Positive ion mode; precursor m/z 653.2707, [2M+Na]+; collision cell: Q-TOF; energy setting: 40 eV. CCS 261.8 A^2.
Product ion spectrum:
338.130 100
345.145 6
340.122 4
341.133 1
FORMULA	C17H21N3OS
PRECURSOR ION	C34H42N6NaO2S2+
FRAGMENTS	338.130 C17H21N3NaOS+
RDBE	9
